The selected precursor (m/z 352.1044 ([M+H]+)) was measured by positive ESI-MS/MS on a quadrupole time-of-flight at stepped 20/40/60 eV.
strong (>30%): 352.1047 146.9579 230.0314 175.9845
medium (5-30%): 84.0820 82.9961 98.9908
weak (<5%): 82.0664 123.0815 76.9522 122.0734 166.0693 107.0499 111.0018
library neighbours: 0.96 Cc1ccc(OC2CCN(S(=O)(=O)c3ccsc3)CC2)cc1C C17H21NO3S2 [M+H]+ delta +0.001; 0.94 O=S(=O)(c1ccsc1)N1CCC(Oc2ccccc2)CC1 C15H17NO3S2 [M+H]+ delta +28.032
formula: C17H21NO3S2
diagnostic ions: 84.0820 = tetrahydropyridinium (piperidine type)
groups: sulfonamide; benzene ring; piperidine; thiophene
smiles: Cc1ccc(C)c(OC2CCN(S(=O)(=O)c3ccsc3)CC2)c1
name: 4-(2,5-dimethylphenoxy)-1-(thiophene-3-sulfonyl)piperidine
